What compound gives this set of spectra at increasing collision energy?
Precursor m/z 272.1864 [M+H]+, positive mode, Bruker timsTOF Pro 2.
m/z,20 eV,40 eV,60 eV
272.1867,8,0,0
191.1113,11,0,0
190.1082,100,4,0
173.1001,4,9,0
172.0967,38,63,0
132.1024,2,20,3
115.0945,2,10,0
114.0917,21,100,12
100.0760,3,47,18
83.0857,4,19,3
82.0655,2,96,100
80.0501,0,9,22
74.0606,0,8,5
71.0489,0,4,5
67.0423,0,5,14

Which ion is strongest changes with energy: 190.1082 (C8H16NO4+) at the low end, 82.0655 (C5H8N+) at the high end.
{"fragments": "190.1082 C8H16NO4+; 172.0967 C8H14NO3+; 132.1024 C6H14NO2+; 114.0917 C6H12NO+; 100.0760 C5H10NO+; 83.0857 C6H11+; 82.0655 C5H8N+; 80.0501 C5H6N+", "formula": "C14H25NO4", "smiles": "COC1CC(CO)N(C(=O)COC2CCCCC2)C1"}
